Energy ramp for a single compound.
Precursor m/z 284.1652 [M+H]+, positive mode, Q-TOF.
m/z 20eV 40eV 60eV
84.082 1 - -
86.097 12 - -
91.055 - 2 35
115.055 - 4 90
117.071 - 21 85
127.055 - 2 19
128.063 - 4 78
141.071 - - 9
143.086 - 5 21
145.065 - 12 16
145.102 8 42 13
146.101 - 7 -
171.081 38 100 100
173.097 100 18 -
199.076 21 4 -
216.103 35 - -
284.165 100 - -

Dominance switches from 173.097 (C12H13O+) to 171.081 (C12H11O+) across the collision energy range.
Q: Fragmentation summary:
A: 216.103 C13H14NO2+; 199.076 C13H11O2+; 173.097 C12H13O+; 171.081 C12H11O+; 145.102 C11H13+; 145.065 C10H9O+; 143.086 C11H11+; 128.063 C10H8+
Q: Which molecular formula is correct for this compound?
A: C18H21NO2
Q: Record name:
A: N-cyclopentyl-2-{5H,6H,7H-indeno[5,6-b]furan-3-yl}acetamide
Q: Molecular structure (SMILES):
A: O=C(Cc1coc2cc3c(cc12)CCC3)NC1CCCC1
